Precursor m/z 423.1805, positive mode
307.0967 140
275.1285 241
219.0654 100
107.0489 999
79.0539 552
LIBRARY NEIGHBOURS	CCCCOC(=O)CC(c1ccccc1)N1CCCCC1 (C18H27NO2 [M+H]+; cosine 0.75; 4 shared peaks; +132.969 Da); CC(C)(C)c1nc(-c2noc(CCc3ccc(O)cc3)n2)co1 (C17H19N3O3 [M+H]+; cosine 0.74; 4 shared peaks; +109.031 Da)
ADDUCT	[M+H]+
NEUTRAL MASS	422.1729
CANDIDATE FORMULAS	C17H28ClFN4O5 (0.0 ppm), C25H26O6 (+0.7 ppm), C18H29ClF2N4OS (+3.2 ppm); 91 CHNOPSFCl formulas within 5 ppm
FORMULA	C25H26O6
FRAGMENTS	307.0967 C19H15O4+, 275.1285 C16H19O4+, 219.0654 C12H11O4+, 79.0539 C6H7+
RDBE	13
NP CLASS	Shikimates and Phenylpropanoids / Coumarins / Pyranocoumarins
SMILES	CC1Oc2c(c(O)c3c(c2C(CC(=O)O)c2ccccc2)OC(C)(C)C=C3)C(=O)C1C
NAME	3-[(7S,8S)-5-hydroxy-2,2,7,8-tetramethyl-6-oxo-7,8-dihydropyrano[3,2-g]chromen-10-yl]-3-phenylpropanoic acid
REPORTED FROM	Calophyllum polyanthum, Calophyllum membranaceum and others
INSTRUMENT	Orbitrap ID-X
COLLISION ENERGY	NCE 60%
